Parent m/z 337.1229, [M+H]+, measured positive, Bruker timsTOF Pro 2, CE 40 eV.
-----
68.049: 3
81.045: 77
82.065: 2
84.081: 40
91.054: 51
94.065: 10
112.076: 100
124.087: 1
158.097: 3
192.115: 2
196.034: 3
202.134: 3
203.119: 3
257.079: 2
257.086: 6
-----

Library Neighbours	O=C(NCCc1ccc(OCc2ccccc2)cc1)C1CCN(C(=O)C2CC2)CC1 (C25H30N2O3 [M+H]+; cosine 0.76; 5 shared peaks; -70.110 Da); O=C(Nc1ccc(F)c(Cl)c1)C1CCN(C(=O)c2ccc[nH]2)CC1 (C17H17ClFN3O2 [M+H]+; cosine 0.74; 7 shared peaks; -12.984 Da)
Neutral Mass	336.1153
Formula	C16H18ClFN4O
Groups	amide; tertiary amine; benzene ring; piperidine; imidazole; aryl fluoride; aryl chloride
Smiles	O=C(Nc1ccc(F)c(Cl)c1)C1CCN(Cc2c[nH]cn2)CC1
Name	N-(3-chloro-4-fluorophenyl)-1-[(1H-imidazol-4-yl)methyl]piperidine-4-carboxamide
